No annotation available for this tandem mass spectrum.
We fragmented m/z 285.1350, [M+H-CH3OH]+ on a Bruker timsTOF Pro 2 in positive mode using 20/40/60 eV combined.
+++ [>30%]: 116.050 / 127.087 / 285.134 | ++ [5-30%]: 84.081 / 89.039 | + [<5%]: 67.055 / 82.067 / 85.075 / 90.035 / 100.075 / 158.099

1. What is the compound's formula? C16H20N4O3
2. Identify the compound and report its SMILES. COC(=O)N1CCCC(NC(=O)NCc2ccc(C#N)cc2)C1
